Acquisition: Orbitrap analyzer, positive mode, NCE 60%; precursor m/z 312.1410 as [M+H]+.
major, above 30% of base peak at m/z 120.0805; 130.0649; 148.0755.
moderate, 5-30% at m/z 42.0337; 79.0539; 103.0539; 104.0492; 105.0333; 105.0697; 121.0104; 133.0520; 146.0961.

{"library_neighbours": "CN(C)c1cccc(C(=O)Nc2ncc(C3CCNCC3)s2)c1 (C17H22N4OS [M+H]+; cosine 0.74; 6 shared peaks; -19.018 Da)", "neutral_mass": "311.1344", "formula": "C19H21NOS", "fragments": "148.0755 C9H10NO+; 146.0961 C10H12N+; 133.0520 C8H7NO+; 130.0649 C9H8N+; 121.0104 C7H5S+; 120.0805 C8H10N+; 103.0539 C8H7+; 42.0337 C2H4N+", "rdbe": "10", "smiles": "CC1SC(c2ccccc2)N(c2ccc(C(C)C)cc2)C1=O"}
